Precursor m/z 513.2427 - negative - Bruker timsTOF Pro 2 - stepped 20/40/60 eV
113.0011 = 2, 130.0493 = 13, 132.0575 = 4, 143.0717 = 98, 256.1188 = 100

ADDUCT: [2M-H]-
NEUTRAL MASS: 257.1263
FORMULA: C12H19NO5
RDBE: 4
SMILES: O=C(O)C1COCCN1C(=O)CCC1CCCO1
NAME: 4-[3-(oxolan-2-yl)propanoyl]morpholine-3-carboxylic acid
